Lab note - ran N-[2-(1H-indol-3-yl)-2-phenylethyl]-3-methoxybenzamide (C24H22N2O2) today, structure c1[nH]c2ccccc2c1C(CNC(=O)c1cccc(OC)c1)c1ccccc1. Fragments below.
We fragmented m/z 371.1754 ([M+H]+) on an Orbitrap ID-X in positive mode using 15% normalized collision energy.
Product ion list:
135.0443	31	C8H7O2+
220.1124	100	C16H14N+
254.1178	83	C16H16NO2+
371.1761	6	C24H23N2O2+
